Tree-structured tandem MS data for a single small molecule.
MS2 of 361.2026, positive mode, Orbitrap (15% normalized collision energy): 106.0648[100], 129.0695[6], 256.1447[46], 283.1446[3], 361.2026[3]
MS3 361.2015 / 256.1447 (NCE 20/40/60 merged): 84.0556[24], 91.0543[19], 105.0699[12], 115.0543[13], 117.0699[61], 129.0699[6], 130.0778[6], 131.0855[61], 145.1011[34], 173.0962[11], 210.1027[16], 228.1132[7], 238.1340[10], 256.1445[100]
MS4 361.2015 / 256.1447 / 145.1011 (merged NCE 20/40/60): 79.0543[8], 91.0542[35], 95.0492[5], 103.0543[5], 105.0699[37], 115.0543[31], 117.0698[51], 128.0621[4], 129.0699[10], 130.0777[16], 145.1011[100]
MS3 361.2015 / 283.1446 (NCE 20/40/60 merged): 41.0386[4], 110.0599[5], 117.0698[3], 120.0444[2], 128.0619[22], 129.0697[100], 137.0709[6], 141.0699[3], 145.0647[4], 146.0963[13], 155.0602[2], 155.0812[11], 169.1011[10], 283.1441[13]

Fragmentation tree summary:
C22H25N4O+, minus C7H7N gives C15H18N3O+, minus C4H5N3O gives C11H13+
What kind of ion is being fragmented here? [M+H]+
Molecular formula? C22H24N4O
Any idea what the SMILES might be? c1cccc(C)c1C1(C(=O)Nc2ccn(CCc3ccncc3)n2)CCC1
